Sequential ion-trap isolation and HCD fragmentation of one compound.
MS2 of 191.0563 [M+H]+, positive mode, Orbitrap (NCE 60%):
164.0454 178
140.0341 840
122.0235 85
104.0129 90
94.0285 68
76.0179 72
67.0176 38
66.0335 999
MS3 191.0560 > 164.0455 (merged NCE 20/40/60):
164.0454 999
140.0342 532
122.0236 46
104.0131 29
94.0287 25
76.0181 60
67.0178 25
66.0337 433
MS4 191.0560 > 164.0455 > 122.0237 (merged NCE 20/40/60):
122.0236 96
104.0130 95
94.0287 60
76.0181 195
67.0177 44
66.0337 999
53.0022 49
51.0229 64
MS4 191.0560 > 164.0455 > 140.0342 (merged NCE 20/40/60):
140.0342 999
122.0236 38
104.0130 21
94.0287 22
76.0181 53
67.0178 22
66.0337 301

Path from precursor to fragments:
C8H7N4O2+ -(CHN)-> C7H6N3O2+ -(CH2N2)-> C6H4NO2+
1. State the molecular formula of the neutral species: C8H6N4O2
2. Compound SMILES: c1(C(=O)O)ccnc(-n2cncn2)c1
